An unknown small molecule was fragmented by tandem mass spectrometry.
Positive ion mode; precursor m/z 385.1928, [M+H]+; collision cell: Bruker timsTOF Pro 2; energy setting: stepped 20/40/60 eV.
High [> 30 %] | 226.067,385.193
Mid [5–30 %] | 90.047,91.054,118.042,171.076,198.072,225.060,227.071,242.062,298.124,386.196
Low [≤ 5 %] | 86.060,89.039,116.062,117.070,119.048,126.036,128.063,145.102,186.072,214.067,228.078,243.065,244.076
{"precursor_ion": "C22H26FN2O3+", "diagnostic_ions": "91.054 = benzyl/tropylium", "formula": "C22H25FN2O3", "groups": "amide, tertiary amine, benzene ring, morpholine, aryl fluoride", "smiles": "O=C(Nc1cc(F)ccc1OCC1CC1)c1ccc(CN2CCOCC2)cc1"}
